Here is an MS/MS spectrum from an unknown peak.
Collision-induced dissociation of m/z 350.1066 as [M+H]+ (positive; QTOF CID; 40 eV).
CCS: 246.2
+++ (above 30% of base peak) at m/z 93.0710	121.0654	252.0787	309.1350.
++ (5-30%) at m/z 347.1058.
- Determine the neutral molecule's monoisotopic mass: 349.0984
- What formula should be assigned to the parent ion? C17H20NO5S+
- What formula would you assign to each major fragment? 121.0654 C8H9O+; 93.0710 C7H9+
- What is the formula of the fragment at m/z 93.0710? C7H9+
- If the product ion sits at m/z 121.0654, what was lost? C9H11NO4S
- What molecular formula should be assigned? C17H19NO5S
- Rings/DBs: 9
- Detected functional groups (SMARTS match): carboxylic acid; methoxy; sulfonamide; benzene ring
- SMILES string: COc1ccc(C)cc1S(=O)(=O)NCc1ccccc1CC(=O)O
